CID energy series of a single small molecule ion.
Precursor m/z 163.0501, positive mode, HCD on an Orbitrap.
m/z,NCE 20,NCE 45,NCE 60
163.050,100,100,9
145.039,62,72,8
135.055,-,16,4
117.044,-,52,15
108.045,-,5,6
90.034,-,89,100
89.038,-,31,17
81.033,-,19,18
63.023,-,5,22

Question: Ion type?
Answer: [M+H]+
Question: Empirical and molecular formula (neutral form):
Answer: C8H6N2O2
Question: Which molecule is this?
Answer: Indazole-3-carboxylic acid
Question: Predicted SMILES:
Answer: O=C(O)c1n[nH]c2ccccc12
